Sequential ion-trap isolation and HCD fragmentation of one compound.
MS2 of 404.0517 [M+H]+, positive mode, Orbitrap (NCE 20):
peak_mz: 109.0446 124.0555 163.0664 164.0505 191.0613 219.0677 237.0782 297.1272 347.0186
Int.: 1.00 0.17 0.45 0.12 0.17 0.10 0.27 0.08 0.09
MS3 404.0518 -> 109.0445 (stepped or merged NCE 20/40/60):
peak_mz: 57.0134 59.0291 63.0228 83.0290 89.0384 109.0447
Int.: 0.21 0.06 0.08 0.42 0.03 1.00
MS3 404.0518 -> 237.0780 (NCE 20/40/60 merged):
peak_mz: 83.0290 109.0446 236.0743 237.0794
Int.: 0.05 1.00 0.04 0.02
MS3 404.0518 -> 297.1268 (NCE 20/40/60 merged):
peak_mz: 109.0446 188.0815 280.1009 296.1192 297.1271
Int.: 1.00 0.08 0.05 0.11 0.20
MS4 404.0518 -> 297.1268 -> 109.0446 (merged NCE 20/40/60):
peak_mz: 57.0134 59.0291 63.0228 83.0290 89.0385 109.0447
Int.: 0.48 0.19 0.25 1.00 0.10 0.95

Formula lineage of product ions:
C17H16BrFN5O+ -(C10H10BrN5O)-> C7H6F+
Question: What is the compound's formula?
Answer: C17H15BrFN5O
Question: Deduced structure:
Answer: Cc1ccc(NC(=O)c2nnn(Cc3ccc(F)cc3)c2N)c(Br)c1
